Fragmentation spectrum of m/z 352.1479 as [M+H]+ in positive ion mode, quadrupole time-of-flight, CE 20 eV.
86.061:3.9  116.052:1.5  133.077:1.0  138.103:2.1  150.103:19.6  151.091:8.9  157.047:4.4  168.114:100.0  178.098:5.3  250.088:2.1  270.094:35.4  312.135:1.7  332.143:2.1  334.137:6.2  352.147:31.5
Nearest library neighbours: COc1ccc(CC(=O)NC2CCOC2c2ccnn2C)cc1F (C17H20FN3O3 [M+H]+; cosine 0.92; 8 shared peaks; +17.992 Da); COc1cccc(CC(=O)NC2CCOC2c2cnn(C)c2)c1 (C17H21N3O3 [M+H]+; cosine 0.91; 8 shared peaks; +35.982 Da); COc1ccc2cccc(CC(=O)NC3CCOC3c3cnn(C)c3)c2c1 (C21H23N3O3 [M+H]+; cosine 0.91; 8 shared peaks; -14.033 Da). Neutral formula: C17H19F2N3O3. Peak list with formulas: 334.137 C17H18F2N3O2+; 270.094 C13H14F2NO3+; 157.047 C8H7F2O+; 86.061 C4H8NO+. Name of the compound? 2-[2-(difluoromethoxy)phenyl]-N-[(2R,3S)-2-(1-methyl-1H-pyrazol-4-yl)oxolan-3-yl]acetamide. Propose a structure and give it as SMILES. Cn1cc(C2OCCC2NC(=O)Cc2ccccc2OC(F)F)cn1.
